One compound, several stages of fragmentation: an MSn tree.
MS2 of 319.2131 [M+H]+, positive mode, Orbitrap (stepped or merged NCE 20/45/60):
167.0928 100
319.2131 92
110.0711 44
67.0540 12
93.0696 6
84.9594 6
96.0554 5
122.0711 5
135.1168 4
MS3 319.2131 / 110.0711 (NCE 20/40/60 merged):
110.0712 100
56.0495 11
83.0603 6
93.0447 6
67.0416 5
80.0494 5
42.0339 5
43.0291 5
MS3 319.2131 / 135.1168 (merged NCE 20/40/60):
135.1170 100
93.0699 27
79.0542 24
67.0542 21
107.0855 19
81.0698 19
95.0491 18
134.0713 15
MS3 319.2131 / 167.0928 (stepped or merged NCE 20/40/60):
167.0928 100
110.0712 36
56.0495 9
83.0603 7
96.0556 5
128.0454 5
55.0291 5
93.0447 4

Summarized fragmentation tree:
C17H27N4O2+, minus C12H19NO2 gives C5H8N3+
C17H27N4O2+, minus C7H12N4O2 gives C10H15+
C17H27N4O2+, minus C10H16O gives C7H11N4O+
formula: C17H26N4O2
smiles: CN1CCn2nc(NC(=O)CCC3CCCCCC3)cc2C1=O
